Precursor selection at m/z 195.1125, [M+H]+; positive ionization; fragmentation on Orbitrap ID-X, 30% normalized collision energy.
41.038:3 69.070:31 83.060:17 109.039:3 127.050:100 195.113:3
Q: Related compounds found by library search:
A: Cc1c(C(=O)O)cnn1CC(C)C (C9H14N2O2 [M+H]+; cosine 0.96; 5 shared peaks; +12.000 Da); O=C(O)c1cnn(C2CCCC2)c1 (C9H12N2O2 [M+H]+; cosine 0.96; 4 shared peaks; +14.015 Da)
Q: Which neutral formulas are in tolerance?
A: C10H14N2O2 (-1.6 ppm), C5H15ClN6 (+2.8 ppm)
Q: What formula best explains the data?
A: C10H14N2O2
Q: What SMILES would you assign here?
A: Cc1c(C(=O)O)cnn1C1CCCC1
